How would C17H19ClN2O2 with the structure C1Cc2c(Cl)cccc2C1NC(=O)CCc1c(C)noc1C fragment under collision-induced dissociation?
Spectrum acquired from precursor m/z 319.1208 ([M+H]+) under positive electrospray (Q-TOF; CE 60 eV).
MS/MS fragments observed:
MZ	int
116.062	1000
115.055	913
151.032	134
110.061	29
149.015	27
89.039	25
68.050	23
82.065	20
